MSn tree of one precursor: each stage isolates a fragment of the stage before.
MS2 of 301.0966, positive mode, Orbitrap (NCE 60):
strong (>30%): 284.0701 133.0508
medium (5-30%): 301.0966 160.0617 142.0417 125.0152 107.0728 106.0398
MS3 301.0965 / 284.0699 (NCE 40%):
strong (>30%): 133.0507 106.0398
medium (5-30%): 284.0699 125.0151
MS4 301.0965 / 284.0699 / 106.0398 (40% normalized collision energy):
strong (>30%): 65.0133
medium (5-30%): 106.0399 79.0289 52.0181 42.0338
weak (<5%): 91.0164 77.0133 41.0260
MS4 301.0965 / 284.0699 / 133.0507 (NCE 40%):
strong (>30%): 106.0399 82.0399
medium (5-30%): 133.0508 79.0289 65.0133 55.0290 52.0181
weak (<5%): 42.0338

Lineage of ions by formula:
C14H14ClN6+, minus H3N gives C14H11ClN5+, minus C8H6ClN gives C6H5N4+
Adduct	[M+H]+
Formula	C14H13ClN6
Smiles	CNc1nc(Nc2ccc(C)c(Cl)c2)c2nccnc2n1
